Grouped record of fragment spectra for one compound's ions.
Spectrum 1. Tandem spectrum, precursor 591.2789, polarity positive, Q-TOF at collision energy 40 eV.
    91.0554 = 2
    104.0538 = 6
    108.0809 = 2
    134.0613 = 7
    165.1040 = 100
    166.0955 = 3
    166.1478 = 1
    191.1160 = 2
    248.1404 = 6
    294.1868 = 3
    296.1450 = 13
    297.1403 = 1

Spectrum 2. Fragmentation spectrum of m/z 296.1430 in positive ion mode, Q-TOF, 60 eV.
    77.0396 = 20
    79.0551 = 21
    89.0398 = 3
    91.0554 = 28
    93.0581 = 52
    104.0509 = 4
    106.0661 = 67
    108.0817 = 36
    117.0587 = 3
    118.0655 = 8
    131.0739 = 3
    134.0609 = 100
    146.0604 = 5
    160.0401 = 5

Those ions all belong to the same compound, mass 295.1358 from 591.2789 as [2M+H]+, 295.1357 from 296.1430 as [M+H]+.
From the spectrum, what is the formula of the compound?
C14H21N3O2S
MS2 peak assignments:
from the [2M+H]+ precursor, 248.1404 C13H18N3O2+; 134.0613 C8H8NO+; 104.0538 C4H10NS+
Proposed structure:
c1(NC(=O)C(N)CCSC)ccc(C(=O)NC)cc1C
Can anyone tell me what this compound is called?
4-[(2R)-2-amino-4-(methylsulfanyl)butanamido]-N,3-dimethylbenzamide
